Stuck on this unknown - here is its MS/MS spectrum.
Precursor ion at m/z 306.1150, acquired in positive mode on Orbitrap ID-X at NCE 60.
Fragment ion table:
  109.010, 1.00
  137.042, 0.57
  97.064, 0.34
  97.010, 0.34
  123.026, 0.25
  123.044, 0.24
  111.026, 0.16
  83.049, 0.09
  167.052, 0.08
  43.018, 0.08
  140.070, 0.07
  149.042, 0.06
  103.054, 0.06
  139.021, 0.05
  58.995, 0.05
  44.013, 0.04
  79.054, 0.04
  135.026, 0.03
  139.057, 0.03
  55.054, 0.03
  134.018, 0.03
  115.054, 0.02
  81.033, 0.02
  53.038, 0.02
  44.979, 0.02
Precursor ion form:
[M+H]+
What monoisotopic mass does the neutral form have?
305.1086
What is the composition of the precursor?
C16H20NO3S+
Which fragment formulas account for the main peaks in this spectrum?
137.042 C8H9S+; 109.010 C6H5S+; 97.064 C6H9O+
How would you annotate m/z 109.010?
C6H5S+
Loss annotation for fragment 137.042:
C8H11NO3
Which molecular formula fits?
C16H19NO3S
From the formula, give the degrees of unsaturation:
8
Can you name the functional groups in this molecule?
amide, furan, thiophene
2D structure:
s1cccc1C1(NC(=O)c2cc(C)oc2C)CCOCC1
